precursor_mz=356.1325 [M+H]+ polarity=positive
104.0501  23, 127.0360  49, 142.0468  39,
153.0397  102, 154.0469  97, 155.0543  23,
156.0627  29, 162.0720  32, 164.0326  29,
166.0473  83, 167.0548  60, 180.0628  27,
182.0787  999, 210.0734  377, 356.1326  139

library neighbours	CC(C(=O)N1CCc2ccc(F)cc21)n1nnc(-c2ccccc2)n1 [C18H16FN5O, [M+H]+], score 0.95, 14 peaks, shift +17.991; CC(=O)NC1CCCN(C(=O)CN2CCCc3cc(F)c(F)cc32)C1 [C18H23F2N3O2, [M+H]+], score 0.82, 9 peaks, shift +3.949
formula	C18H15F2N5O
rdbe	13
groups	amide; benzene ring; aryl fluoride
smiles	c1(-c2ccccc2)nnn(C(C)C(=O)N2CCc3c(F)cc(F)cc32)n1
instrument	Bruker timsTOF Pro 2
collision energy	stepped 20/40/60 eV
ccs	187.2
